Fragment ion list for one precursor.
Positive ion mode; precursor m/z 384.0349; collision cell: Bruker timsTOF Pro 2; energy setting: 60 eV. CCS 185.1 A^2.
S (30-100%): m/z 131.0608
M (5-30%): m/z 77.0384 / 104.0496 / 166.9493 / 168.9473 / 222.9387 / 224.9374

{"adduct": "[M+H]+", "neutral_mass": "383.0269", "formula": "C18H14BrN3O2", "rdbe": "13", "groups": "amide, benzene ring, furan, imidazole, aryl bromide", "smiles": "CN(Cc1nc2ccccc2[nH]1)C(=O)c1cc2cccc(Br)c2o1"}
